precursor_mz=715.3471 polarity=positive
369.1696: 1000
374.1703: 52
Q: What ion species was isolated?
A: [2M+Na]+
Q: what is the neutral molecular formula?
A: C18H23FN4O2
Q: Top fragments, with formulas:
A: 369.1696 C18H23FN4NaO2+
Q: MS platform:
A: Bruker timsTOF Pro 2
Q: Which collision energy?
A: stepped 20/40/60 eV
Q: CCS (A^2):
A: 253.4
